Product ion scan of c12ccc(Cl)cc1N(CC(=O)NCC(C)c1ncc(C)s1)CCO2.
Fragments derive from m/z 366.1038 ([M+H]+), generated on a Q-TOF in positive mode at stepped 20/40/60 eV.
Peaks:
strong (>30%): 182.038 366.104 [C17H21ClN3O2S+]
medium (5-30%): 140.054 [C7H10NS+] 154.006
weak (<5%): 99.000 126.995 [C6H4ClO+] 141.011 [C7H6ClO+] 146.061 [C9H8NO+] 169.080 [C8H13N2S+]
Ion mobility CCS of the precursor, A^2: 176.6
